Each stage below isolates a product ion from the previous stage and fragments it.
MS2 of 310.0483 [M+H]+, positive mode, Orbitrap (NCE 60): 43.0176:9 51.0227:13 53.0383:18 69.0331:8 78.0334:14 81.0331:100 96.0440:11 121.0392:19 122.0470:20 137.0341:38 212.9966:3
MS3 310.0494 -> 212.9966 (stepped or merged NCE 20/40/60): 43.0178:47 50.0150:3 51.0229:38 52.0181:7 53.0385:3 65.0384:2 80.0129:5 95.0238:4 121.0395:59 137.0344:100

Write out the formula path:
C12H12N3O5S+ -(C5H7NO)-> C7H5N2O4S+
Top-ranked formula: C12H11N3O5S. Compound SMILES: Cc1nnc(-c2ccc(S(=O)(=O)NCc3ccco3)o2)o1. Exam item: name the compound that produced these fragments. N-[(FURAN-2-YL)METHYL]-5-(5-METHYL-1,3,4-OXADIAZOL-2-YL)FURAN-2-SULFONAMIDE.
